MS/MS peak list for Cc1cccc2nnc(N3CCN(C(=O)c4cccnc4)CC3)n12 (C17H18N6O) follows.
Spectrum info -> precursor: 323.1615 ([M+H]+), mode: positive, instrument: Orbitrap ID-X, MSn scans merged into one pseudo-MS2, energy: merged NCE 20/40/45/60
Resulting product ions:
50.0151   5% = C4H2+
51.0229   47% = C4H3+
53.0385   5% = C4H5+
78.0337   55% = C5H4N+
80.0492   13% = C5H6N+
92.0367   2% = C5H4N2+
96.0442   6% = C5H6NO+
106.0285   56% = C6H4NO+
107.0601   20% = C6H7N2+
161.0821   8% = C8H9N4+
216.1244   6% = C11H14N5+
323.1613   100% = C17H19N6O+
